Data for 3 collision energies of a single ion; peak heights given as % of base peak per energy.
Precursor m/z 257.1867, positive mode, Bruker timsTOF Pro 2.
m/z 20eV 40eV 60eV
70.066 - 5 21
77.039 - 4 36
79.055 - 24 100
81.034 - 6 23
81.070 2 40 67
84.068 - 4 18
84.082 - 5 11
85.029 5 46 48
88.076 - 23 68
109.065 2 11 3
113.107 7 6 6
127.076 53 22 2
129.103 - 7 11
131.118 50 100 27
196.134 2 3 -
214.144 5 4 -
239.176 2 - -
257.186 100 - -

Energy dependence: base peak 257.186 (C13H25N2O3+) at low CE -> 79.055 (C6H7+) at high CE.
Ion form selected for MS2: [M+H]+. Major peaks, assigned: 131.118 C6H15N2O+; 129.103 C6H13N2O+; 127.076 C7H11O2+; 109.065 C7H9O+; 88.076 C4H10NO+; 85.029 C4H5O2+; 84.082 C5H10N+; 84.068 C4H8N2+. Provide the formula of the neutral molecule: C13H24N2O3. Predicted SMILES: O=C(CCC1CCCO1)N1CCN(CCO)CC1.
